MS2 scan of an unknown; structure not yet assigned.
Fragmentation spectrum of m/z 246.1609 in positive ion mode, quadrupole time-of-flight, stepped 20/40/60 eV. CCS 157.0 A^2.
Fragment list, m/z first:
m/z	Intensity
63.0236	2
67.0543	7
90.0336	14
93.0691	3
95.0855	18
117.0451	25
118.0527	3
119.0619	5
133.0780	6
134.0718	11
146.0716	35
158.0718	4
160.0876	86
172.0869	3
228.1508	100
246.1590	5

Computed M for [M+H]+: 246.1609 - 1.0073 = 245.1536
Candidates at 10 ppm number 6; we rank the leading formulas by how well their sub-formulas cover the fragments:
C14H19N3O +3.3 ppm, 100%
C7H16FN9 +9.6 ppm, 51%
C11H20FN3O2 -1.4 ppm, 43%
C7H16FN9 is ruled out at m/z 228.1508, a fragment that C14H19N3O explains as C14H18N3+.
Consensus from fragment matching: C14H19N3O (+3.3 ppm error, RDBE 7).
How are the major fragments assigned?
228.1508 C14H18N3+, loss of water (H2O)
160.0876 C9H10N3+, loss of C5H10O
146.0716 C8H8N3+, loss of C6H12O
134.0718 C7H8N3+, loss of C7H12O
117.0451 C7H5N2+, loss of C7H15NO
95.0855 C7H11+, loss of C7H9N3O
90.0336 C6H4N+, loss of C8H16N2O
Fragment-to-structure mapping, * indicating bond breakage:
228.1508 *C1(C)CCCN(c2ccc(C)c(C#N)n2)CC1
134.0718 *N(*)c1ccc(C)c(C#N)n1
117.0451 *c1ccc(C)c(C#N)n1
90.0336 *c1ccc(C)c(*)n1
Our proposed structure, n1c(N2CCCC(C)(O)CC2)ccc(C)c1C#N, matches the formula C14H19N3O.
Closely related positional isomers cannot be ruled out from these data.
